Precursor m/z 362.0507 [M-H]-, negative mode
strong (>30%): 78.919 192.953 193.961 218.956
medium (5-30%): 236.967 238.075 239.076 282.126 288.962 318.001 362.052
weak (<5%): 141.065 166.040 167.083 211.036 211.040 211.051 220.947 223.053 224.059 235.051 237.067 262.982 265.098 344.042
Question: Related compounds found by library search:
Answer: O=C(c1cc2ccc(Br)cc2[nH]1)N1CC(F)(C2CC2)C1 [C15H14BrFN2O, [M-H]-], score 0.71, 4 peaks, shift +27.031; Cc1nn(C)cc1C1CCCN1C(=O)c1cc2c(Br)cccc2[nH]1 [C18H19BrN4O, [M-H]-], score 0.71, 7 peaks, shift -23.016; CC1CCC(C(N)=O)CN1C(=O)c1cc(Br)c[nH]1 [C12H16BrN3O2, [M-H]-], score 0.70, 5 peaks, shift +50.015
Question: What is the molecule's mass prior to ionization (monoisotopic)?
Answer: 363.0582
Question: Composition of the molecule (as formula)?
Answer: C16H18BrN3O2
Question: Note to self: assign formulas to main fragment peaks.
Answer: 318.001 C14H11BrN2O2-; 218.956 C9H4BrN2-; 193.961 C8H5BrN-; 192.953 C8H4BrN-; 78.919 Br-
Question: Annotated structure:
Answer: CCCC1C(=O)NCCN1C(=O)c1[nH]c2ccccc2c1Br
Question: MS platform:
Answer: Bruker timsTOF Pro 2
Question: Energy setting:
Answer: 40 eV
Question: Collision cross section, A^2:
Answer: 175.7
